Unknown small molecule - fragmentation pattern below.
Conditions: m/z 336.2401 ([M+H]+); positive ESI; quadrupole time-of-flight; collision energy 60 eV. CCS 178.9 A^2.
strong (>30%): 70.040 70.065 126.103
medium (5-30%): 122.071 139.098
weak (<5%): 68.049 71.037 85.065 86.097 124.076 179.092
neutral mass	335.2321
precursor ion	C17H30N5O2+
fragments	126.103 C6H12N3+; 70.065 C4H8N+; 70.040 C2H4N3+
diagnostic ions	70.065 = pyrrolinium (proline/pyrrolidine immonium)
formula	C17H29N5O2
rdbe	6
groups	amide; pyrrolidine
smiles	CCC(C)C(=O)NCC(=O)N1CCCC1c1nncn1CC(C)C
